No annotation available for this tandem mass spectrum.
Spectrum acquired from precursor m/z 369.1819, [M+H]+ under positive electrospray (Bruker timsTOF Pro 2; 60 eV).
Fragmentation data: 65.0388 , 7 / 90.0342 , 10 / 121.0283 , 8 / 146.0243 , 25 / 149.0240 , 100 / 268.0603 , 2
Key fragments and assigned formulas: 149.0240 C8H5O3+; 146.0243 C8H4NO2+; 121.0283 C7H5O2+; 90.0342 C6H4N+; 65.0388 C5H5+. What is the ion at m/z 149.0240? C8H5O3+. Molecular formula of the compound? C21H24N2O4. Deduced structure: CCCN(C(=O)c1ccccc1NC(=O)c1cccc2c1OCO2)C(C)C.
